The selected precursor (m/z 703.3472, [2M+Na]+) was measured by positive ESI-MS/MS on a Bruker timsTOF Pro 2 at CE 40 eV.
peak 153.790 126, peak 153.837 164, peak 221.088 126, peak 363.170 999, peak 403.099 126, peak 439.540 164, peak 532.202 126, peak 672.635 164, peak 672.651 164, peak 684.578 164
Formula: C20H24N2O3
Precursor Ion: C40H48N4NaO6+
